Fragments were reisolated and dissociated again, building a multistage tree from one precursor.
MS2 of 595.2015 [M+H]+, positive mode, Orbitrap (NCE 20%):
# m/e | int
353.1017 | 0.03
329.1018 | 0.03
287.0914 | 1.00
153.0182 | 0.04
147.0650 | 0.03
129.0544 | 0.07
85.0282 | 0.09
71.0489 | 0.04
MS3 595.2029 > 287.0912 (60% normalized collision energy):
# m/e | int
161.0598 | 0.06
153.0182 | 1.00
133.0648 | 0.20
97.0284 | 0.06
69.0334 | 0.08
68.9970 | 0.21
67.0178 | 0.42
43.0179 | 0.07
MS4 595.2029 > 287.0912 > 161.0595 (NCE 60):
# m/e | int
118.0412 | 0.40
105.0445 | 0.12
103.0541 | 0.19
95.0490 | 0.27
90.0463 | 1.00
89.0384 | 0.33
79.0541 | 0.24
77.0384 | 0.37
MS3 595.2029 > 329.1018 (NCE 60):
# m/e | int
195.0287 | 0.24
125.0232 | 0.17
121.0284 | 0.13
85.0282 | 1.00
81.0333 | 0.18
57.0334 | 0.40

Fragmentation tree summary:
C28H35O14+ -(C12H20O9)-> C16H15O5+ -(C6H6O3)-> C10H9O2+
C28H35O14+ -(C10H18O8)-> C18H17O6+
What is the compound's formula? C28H34O14. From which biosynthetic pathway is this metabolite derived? Shikimates and Phenylpropanoids > Flavonoids. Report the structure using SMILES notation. COc1ccc(C2CC(=O)c3c(O)cc(OC4OC(CO)C(O)C(O)C4OC4OC(C)C(O)C(O)C4O)cc3O2)cc1. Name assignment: Poncirin.
